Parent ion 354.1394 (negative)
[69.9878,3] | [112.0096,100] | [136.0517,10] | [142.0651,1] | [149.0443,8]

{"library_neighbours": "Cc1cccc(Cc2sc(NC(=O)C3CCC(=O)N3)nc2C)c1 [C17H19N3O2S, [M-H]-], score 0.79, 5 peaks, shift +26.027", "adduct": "[M-H]-", "neutral_mass": "355.1467", "candidate_formulas": "C18H21N5OS (0.0 ppm), C16H23FN3O3P (+1.6 ppm), C11H23F5N3O2P (+5.3 ppm), C11H26N5O4PS (+6.7 ppm), C15H31ClNO2PS (-9.8 ppm); 55 CHNOPSFCl formulas within 10 ppm", "formula": "C18H21N5OS", "fragments": "136.0517 C6H6N3O-, 112.0096 C4H4N2S-", "smiles": "Cc1ccc(Cc2sc(NC(=O)Nc3c(C)n[nH]c3C)nc2C)cc1", "instrument": "Bruker timsTOF Pro 2", "collision_energy": "60 eV", "ccs": "199.5"}
